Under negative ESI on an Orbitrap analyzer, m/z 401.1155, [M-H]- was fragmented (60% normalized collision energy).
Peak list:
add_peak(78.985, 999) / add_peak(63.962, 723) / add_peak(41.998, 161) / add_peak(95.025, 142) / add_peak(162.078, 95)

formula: C18H21F3N2O3S
fragments: 95.025 C4H3N2O-, 78.985 CH3O2S-, 63.962 O2S-
smiles: CC(c1nc(C2(c3cccc(C(F)(F)F)c3)CCCCC2)no1)S(C)(=O)=O
